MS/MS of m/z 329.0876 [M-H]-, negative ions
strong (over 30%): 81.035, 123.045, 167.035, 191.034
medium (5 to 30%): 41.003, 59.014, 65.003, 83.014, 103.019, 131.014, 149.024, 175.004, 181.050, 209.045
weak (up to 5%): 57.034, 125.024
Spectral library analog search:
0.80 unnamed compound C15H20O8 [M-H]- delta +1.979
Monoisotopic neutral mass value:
330.0951
Formulas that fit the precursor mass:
C14H18O9 (-0.6 ppm), C9H19ClN4O7 (+2.0 ppm), C10H15ClN8O3 (-2.1 ppm), C15H22O4S2 (-3.3 ppm); 40 CHNOPSFCl formulas within 5 ppm
What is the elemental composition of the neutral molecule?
C14H18O9
Main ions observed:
209.045 C10H9O5-; 191.034 C10H7O4-; 175.004 C9H3O4-; 167.035 C8H7O4-; 123.045 C7H7O2-; 83.014 C4H3O2-; 81.035 C5H5O-; 41.003 C2HO-
What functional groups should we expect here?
ketone, phenol, alcohol, glycoside, benzene ring
Compound:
Phloracetophenone 4'-O-glucoside
Enter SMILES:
CC(=O)c1c(O)cc(OC2OC(CO)C(O)C(O)C2O)cc1O
Which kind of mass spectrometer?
Orbitrap ID-X, MSn scans merged into one pseudo-MS2
Which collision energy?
NCE 20/30/40/60 merged
